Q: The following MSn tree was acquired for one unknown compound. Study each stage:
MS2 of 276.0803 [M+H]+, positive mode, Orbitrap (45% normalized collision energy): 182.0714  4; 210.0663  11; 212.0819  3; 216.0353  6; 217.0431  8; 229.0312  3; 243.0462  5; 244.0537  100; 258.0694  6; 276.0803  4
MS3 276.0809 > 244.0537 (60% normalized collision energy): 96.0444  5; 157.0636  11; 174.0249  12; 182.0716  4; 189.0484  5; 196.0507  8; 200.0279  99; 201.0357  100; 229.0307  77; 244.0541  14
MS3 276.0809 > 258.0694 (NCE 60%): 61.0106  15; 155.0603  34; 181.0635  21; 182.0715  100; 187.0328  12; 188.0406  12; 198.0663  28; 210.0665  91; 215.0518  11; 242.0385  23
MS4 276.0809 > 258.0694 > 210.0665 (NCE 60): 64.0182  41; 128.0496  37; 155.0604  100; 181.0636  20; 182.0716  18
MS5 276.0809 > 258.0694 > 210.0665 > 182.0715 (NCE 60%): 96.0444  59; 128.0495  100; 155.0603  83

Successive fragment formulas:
C13H14N3O2S+ -(CH4O)-> C12H10N3OS+
C13H14N3O2S+ -(H2O)-> C13H12N3OS+ -(CH4S)-> C12H8N3O+ -(CO)-> C11H8N3+
Formula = C13H13N3O2S
Class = Pyridines and derivatives / Bipyridines and oligopyridines
Smiles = c1(OC)cc(-c2ccccn2)nc(C=NO)c1SC
Name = Collismycin A
